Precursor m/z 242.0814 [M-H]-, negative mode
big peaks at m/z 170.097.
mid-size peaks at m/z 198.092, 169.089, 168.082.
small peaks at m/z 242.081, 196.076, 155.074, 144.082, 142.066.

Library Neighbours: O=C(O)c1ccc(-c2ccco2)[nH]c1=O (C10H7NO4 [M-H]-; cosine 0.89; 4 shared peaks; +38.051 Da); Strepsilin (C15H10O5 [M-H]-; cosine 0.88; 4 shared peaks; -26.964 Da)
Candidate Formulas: C9H13F4NO2 (+1.8 ppm), C7H10FN7O2 (+2.8 ppm), C14H13NO3 (-3.6 ppm); 9 CHNOPSFCl formulas within 5 ppm
Formula: C14H13NO3
Fragments: 198.092 C13H12NO-; 170.097 C12H12N-; 169.089 C12H11N-; 168.082 C12H10N-
Neutral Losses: CO2 (carbon dioxide) to 198.092
Smiles: Cc1ccc(-n2cc(C(=O)O)ccc2=O)cc1C
Instrument: Orbitrap ID-X, MSn scans merged into one pseudo-MS2
Collision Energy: merged NCE 20/30/40/60
